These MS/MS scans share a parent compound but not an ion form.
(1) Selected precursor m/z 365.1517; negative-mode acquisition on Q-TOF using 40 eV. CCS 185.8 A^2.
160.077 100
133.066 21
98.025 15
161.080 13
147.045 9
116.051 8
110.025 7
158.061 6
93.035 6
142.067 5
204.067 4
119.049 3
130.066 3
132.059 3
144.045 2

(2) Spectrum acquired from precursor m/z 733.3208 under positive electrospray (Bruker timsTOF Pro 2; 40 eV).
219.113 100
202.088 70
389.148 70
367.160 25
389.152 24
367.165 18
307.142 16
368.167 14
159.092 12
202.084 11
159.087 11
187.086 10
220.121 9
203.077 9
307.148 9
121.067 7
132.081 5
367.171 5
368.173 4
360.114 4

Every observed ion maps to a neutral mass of 366.1590 from 365.1517 as [M-H]-; 366.1568 from 733.3208 as [2M+H]+.
Q: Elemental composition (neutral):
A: C21H22N2O4
Q: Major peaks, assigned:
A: from the [2M+H]+ precursor, 367.165 C21H23N2O4+; 219.113 C12H15N2O2+; 202.088 C12H12NO2+; 187.086 C11H11N2O+; 159.092 C10H11N2+
Q: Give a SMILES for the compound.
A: COC(=O)C(Cc1c[nH]c2ccccc12)NC(=O)CCc1ccccc1O
Q: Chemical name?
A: methyl (2S)-2-[3-(2-hydroxyphenyl)propanamido]-3-(1H-indol-3-yl)propanoate
